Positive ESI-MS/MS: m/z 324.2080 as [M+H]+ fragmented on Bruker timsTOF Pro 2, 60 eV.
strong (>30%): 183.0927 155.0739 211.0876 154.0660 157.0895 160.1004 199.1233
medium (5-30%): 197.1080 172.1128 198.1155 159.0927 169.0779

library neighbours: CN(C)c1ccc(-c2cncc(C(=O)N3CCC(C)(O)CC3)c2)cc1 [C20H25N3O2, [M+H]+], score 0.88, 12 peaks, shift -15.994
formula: C20H25N3O
smiles: CN(C)c1ccc(-c2cncc(C(=O)N3CCC(C)(C)C3)c2)cc1
